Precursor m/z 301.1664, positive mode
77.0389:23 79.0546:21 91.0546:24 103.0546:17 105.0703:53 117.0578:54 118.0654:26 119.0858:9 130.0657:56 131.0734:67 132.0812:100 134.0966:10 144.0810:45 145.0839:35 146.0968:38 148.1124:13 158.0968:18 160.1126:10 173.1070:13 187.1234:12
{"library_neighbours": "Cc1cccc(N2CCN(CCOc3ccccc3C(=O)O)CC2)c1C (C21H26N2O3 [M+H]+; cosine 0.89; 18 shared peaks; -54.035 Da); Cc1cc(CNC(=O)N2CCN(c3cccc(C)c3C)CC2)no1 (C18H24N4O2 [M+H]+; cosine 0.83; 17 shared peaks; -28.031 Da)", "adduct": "[M+H]+", "formula": "C16H20N4O2", "fragments": "132.0812 C9H10N+; 131.0734 C9H9N+; 130.0657 C9H8N+", "diagnostic_ions": "77.0389 = phenyl", "smiles": "Cc1ccc(C)c(N2CCN(C(=O)c3noc(C)n3)CC2)c1", "name": "1-(2,5-dimethylphenyl)-4-(5-methyl-1,2,4-oxadiazole-3-carbonyl)piperazine", "instrument": "Bruker timsTOF Pro 2", "collision_energy": "60 eV", "ccs": "175.8"}
